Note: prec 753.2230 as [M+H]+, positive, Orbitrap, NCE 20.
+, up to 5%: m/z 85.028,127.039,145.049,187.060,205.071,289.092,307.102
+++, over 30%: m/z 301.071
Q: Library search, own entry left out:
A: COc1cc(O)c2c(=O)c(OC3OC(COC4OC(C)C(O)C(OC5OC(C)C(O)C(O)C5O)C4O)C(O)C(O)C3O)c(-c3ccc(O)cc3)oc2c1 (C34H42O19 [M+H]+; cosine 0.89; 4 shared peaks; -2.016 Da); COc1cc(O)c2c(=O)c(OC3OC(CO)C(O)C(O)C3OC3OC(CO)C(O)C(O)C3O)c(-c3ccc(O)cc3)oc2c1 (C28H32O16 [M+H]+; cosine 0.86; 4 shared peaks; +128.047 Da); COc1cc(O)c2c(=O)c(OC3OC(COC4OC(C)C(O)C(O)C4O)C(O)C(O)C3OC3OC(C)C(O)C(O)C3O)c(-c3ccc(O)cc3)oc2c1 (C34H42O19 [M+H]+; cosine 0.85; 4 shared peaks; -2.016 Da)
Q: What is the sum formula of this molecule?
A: C34H40O19
Q: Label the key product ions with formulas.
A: 307.102 C12H19O9+; 301.071 C16H13O6+; 205.071 C8H13O6+; 145.049 C6H9O4+
Q: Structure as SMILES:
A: COc1cc(O)c2c(=O)c(OC3OC(COC(=O)CC(C)(O)CC(=O)O)C(OC4OC(C)C(O)C(O)C4O)C(O)C3O)c(-c3ccc(O)cc3)oc2c1
